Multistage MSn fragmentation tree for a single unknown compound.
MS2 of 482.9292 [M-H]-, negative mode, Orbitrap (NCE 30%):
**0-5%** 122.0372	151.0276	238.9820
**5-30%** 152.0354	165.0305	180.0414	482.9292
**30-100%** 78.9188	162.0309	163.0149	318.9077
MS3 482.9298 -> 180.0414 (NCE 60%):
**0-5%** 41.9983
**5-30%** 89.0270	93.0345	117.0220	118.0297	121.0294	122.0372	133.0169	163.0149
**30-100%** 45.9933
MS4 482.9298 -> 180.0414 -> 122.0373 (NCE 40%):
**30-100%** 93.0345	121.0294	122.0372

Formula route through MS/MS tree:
C16H13Br2N4O4- -(C9H7Br2NO)-> C7H6N3O3-
Q: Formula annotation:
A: C16H14Br2N4O4
Q: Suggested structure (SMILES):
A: Cc1c(Br)cc(NCC(=O)NN=Cc2cc([N+](=O)[O-])ccc2O)cc1Br
Q: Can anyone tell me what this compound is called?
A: L67
